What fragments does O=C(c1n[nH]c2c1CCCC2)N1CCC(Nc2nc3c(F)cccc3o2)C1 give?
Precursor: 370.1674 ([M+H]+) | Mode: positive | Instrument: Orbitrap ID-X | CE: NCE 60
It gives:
222.1038 6 C11H13FN3O+
205.0780 4 C11H10FN2O+
194.0726 4 C9H9FN3O+
177.0459 4 C9H6FN2O+
167.0814 100
153.0456 8 C7H6FN2O+
149.0708 74 C8H9N2O+
94.0646 4
85.0756 3 C4H9N2+
70.0648 19 C4H8N+
68.0491 4 C4H6N+
